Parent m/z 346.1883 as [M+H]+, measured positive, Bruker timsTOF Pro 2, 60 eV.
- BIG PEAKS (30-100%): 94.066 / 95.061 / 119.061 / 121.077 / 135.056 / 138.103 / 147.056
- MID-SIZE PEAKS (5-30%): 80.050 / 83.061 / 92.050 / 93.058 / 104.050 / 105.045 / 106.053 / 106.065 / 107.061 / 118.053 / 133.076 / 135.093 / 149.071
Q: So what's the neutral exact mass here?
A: 345.1801
Q: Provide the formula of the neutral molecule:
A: C17H23N5O3
Q: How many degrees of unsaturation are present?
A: 9
Q: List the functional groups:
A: amide, lactam, pyrazole
Q: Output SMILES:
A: CCN1C(=O)CCC(C(=O)N(C)Cc2ccon2)C1c1cnn(C)c1
